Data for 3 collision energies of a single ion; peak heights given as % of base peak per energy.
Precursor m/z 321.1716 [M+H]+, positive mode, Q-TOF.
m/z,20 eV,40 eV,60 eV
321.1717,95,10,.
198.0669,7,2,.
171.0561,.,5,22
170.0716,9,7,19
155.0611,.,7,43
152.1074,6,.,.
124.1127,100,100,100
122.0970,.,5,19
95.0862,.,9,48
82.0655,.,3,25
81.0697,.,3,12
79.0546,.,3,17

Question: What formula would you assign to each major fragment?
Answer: 170.0716 C10H8N3+, 124.1127 C8H14N+, 122.0970 C8H12N+, 95.0862 C7H11+, 82.0655 C5H8N+, 81.0697 C6H9+, 79.0546 C6H7+
Question: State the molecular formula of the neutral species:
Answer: C19H20N4O
Question: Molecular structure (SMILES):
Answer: c1(C23CCCCC2NCC3)nc(-c2cccc3ncccc23)no1
